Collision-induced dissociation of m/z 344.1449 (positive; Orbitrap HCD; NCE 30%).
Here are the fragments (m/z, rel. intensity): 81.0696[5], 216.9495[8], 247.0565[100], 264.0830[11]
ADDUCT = [M+H-H2O]+
FORMULA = C20H21F2NO3
FRAGMENTS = 264.0830 C14H12F2NO2+; 247.0565 C14H9F2O2+; 81.0696 C6H9+
SMILES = c1(F)cc(-c2ccc(OC)cc2F)ccc1C(=O)NCCC1(O)CCC1
NAME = 2',3-difluoro-N-[2-(1-hydroxycyclobutyl)ethyl]-4'-methoxy-[1,1'-biphenyl]-4-carboxamide
